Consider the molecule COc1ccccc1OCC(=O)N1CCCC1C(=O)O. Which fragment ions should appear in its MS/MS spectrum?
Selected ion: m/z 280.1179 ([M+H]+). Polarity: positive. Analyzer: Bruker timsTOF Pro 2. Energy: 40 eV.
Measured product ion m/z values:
"m/z","Relative intensity"
"70.066","66"
"77.039","61"
"100.076","69"
"107.050","35"
"109.066","67"
"112.077","97"
"121.029","173"
"122.037","1000"
"124.052","28"
"128.071","27"
"137.060","190"
